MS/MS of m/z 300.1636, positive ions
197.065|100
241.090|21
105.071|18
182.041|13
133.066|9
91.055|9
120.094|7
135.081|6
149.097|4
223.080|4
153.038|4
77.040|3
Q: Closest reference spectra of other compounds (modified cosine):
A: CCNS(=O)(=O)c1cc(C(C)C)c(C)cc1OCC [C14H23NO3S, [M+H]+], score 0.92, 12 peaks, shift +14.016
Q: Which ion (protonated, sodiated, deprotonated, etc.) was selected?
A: [M+H]+
Q: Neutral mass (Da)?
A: 299.1555
Q: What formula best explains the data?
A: C15H25NO3S
Q: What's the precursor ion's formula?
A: C15H26NO3S+
Q: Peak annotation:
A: 241.090 C12H17O3S+; 197.065 C10H13O2S+; 105.071 C8H9+
Q: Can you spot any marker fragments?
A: 91.055 = benzyl/tropylium, 77.040 = phenyl
Q: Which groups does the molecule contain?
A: sulfonamide, benzene ring
Q: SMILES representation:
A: CCOc1cc(C)c(C(C)C)cc1S(=O)(=O)NC(C)C
Q: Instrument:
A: Bruker timsTOF Pro 2
Q: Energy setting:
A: stepped 20/40/60 eV
Q: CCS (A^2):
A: 171.6
